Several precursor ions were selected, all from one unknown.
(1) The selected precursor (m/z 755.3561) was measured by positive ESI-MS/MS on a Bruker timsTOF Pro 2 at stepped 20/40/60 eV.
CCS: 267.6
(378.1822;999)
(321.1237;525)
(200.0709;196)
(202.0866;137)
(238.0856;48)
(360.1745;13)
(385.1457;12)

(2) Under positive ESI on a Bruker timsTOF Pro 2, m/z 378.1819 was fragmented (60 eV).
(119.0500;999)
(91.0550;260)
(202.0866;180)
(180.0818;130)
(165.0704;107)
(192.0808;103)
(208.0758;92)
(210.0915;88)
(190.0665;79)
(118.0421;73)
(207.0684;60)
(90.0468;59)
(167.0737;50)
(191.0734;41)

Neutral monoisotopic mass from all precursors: 377.1744 from 755.3561 as [2M+H]+, 377.1746 from 378.1819 as [M+H]+.
Q: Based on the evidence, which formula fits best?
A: C22H23N3O3
Q: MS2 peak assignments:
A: from the [2M+H]+ precursor, 378.1822 C22H24N3O3+; 321.1237 C19H17N2O3+; 238.0856 C15H12NO2+; 202.0866 C12H12NO2+; 200.0709 C12H10NO2+
Q: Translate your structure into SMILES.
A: O=C(Nc1cccc(C(=O)NC2CC2)c1)c1cccc(CN2CCCC2=O)c1
